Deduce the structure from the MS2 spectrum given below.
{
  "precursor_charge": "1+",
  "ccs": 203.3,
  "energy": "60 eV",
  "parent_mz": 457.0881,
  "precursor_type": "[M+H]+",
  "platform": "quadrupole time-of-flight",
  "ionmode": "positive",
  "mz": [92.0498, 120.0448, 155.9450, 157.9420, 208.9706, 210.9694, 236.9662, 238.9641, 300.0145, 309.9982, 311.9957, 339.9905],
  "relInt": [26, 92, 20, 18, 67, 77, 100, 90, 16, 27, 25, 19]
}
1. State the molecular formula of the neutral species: C21H21BrN4O3
2. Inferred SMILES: O=C(NCC1CCCO1)c1ccccc1NCc1cc(=O)n2cc(Br)ccc2n1
